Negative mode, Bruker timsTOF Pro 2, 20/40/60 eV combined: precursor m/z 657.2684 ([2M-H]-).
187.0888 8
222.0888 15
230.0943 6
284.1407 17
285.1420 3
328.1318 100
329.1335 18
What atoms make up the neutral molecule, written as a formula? C17H19N3O4. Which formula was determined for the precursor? C34H37N6O8-. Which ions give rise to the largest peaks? 328.1318 C17H18N3O4-, 284.1407 C16H18N3O2-, 230.0943 C12H12N3O2-, 222.0888 C10H12N3O3-, 187.0888 C11H11N2O-. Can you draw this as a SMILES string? COc1ccc(Cn2cc(C(=O)N3CCC(C(=O)O)C3)cn2)cc1.
